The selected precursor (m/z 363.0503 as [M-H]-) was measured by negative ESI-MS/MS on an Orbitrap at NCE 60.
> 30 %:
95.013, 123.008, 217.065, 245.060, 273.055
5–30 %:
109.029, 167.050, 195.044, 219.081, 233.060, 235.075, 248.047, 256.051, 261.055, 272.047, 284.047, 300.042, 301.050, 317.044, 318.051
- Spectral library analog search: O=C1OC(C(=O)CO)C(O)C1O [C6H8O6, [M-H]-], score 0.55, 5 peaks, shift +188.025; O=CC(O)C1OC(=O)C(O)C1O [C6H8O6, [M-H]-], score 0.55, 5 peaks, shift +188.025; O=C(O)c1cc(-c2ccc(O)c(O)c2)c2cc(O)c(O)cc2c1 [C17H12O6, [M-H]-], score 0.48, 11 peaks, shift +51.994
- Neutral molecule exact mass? 364.0583
- Candidate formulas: C20H12O7 (-2.0 ppm), C22H6F2N4 (+4.2 ppm), C9H14F6O8 (-4.7 ppm), C24H12O2S (+4.9 ppm); 80 CHNOPSFCl formulas within 5 ppm
- What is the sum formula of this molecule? C20H12O7
- Note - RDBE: 15
- Substructure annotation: lactone; phenol; benzene ring
- Structure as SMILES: c12ccccc1C1(OC2=O)c2ccc(O)c(O)c2Oc2c1ccc(O)c2O
- Library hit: Gallein
